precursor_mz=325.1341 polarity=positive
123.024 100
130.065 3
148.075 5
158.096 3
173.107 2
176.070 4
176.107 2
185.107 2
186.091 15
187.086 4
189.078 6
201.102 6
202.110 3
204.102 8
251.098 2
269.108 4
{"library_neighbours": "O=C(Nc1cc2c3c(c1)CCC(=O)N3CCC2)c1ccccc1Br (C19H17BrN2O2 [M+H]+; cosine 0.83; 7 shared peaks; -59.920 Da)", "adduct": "[M+H]+", "formula": "C19H17FN2O2", "smiles": "C1(C)C(=O)N2CCCc3cc(NC(=O)c4ccccc4F)cc1c32", "instrument": "Orbitrap ID-X", "collision_energy": "60% (normalized)"}
